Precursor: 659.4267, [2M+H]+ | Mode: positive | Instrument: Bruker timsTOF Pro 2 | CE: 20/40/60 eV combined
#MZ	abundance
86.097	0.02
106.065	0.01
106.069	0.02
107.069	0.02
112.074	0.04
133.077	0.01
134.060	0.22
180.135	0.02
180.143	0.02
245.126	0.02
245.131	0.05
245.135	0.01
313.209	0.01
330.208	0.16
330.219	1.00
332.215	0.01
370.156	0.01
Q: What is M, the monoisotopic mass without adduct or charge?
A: 329.2103
Q: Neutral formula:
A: C19H27N3O2
Q: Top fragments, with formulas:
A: 330.219 C19H28N3O2+, 134.060 C8H8NO+, 112.074 C6H10NO+
Q: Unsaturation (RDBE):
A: 8
Q: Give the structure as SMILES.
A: CC(C(=O)NC1CCC(C(=O)N2CCCCC2)C1)c1cccnc1
